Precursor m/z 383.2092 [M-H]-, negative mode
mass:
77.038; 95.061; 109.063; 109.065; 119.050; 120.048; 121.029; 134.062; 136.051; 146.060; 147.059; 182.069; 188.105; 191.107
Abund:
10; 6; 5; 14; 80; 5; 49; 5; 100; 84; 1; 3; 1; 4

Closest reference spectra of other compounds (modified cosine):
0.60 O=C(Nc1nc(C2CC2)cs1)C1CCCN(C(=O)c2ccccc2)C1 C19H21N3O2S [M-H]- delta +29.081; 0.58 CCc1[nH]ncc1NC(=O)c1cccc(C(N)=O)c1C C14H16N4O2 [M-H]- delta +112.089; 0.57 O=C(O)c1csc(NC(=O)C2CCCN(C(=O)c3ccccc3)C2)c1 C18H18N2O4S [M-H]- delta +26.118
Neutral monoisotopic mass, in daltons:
384.2161
Formulas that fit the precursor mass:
C21H28N4O3 (+0.9 ppm), C19H30F2N4S (+1.4 ppm), C13H33ClN8OS (-5.7 ppm), C14H33FN6OS2 (+6.1 ppm); 57 CHNOPSFCl formulas within 10 ppm
Assigned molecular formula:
C21H28N4O3
Precursor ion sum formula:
C21H27N4O3-
Write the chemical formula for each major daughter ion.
146.060 C9H8NO-, 136.051 C6H6N3O-, 119.050 C8H7O-
Predicted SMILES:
C1CC(C(=O)Nc2c(C)nn(CCOC)c2C)CN(C(=O)c2ccccc2)C1
Instrument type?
Bruker timsTOF Pro 2
CE:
60 eV
CCS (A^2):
199.4
